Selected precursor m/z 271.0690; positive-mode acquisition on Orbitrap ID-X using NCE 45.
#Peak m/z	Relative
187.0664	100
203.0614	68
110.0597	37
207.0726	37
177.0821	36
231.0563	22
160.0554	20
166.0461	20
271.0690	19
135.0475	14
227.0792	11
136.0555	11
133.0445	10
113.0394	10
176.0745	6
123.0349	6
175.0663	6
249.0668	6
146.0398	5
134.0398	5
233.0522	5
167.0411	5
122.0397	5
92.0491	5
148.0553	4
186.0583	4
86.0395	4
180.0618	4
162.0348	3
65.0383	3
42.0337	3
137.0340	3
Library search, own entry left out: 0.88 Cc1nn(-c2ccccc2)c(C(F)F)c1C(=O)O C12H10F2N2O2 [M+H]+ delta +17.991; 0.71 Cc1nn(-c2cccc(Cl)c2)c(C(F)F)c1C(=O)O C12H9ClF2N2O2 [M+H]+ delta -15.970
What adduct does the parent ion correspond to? [M+H]+
MolecularFormula: C12H9F3N2O2
Fragmentation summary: 231.0563 C12H8FN2O2+; 227.0792 C11H10F3N2+; 207.0726 C11H9F2N2+; 203.0614 C11H8FN2O+; 187.0664 C11H8FN2+; 177.0821 C10H10FN2+; 176.0745 C10H9FN2+; 160.0554 C10H7FN+
Structure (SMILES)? Cc1nn(-c2cccc(F)c2)c(C(F)F)c1C(=O)O
Compound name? 5-(difluoromethyl)-1-(3-fluorophenyl)-3-methyl-1H-pyrazole-4-carboxylic acid
